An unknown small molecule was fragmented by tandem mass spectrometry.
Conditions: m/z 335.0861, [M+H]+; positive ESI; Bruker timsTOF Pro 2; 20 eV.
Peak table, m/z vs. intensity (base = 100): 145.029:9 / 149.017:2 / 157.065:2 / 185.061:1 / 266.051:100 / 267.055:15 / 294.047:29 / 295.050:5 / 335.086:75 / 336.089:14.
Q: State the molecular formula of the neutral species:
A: C19H14N2O2S
Q: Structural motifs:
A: benzene ring, imidazole, thiazole
Q: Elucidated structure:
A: C=CCOc1ccccc1C=c1sc2nc3ccccc3n2c1=O
